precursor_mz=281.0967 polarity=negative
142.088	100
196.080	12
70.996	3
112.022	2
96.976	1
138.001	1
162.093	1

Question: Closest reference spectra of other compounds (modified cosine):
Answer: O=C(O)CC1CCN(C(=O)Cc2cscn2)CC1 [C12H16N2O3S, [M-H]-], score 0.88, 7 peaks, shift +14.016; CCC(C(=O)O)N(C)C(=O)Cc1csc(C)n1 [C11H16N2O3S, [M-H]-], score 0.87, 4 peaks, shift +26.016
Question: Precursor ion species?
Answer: [M-H]-
Question: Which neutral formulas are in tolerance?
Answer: C13H18N2O3S (+0.6 ppm), C8H19ClN6OS (+3.6 ppm), C14H11FN6 (+3.7 ppm), C12H23ClO3S (-5.9 ppm); 33 CHNOPSFCl formulas within 10 ppm
Question: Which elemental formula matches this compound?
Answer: C13H18N2O3S
Question: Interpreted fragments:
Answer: 196.080 C10H14NOS-; 142.088 C7H12NO2-
Question: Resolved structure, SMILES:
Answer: Cc1nc(CC(=O)N2CCC(C(=O)O)CC2C)cs1
Question: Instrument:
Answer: Bruker timsTOF Pro 2
Question: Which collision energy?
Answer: 40 eV
Question: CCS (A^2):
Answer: 174.0
